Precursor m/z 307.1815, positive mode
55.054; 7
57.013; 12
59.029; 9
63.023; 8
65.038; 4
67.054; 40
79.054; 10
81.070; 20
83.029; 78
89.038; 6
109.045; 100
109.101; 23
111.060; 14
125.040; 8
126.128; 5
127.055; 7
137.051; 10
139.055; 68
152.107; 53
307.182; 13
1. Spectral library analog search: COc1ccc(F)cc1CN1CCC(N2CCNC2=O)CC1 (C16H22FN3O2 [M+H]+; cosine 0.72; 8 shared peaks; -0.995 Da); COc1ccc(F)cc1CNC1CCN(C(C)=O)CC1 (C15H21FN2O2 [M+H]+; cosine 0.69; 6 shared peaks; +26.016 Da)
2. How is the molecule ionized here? [M+H]+
3. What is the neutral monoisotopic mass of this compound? 306.1744
4. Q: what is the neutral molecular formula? C17H23FN2O2
5. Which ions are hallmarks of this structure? 109.045 = fluorobenzyl
6. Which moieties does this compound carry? methoxy, urea, benzene ring, piperidine, aryl fluoride
7. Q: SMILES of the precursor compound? COc1ccc(F)cc1CNC(=O)N1CCC2(CCC2)CC1
8. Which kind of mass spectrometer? Orbitrap ID-X, MSn scans merged into one pseudo-MS2
9. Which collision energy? NCE 20/30/40/60 merged
